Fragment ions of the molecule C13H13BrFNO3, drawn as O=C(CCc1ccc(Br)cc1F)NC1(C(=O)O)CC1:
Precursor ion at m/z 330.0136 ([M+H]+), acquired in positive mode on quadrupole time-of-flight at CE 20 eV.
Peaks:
mz,intensity
102.0556,100
200.9712,31
230.9639,9
284.0093,34
312.0041,20
314.0006,27
